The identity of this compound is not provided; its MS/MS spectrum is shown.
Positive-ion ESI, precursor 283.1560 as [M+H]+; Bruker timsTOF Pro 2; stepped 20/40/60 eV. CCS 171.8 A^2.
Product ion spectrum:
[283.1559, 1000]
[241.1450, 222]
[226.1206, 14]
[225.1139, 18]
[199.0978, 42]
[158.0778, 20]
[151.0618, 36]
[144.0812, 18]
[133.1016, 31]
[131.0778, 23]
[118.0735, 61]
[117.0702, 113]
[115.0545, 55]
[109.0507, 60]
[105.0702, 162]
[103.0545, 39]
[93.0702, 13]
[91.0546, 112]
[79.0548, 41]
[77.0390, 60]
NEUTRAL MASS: 282.1481
PRECURSOR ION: C16H19N4O+
FRAGMENTS: 241.1450 C14H17N4+, 117.0702 C9H9+, 105.0702 C8H9+
DIAGNOSTIC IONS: 91.0546 = benzyl/tropylium; 77.0390 = phenyl
FORMULA: C16H18N4O
RDBE: 10
GROUPS: benzene ring, pyrimidine
NAME: 5-methyl-7-[2-methyl-5-(propan-2-yl)phenoxy]-[1,2,4]triazolo[1,5-a]pyrimidine
SMILES: Cc1cc(Oc2cc(C(C)C)ccc2C)n2ncnc2n1
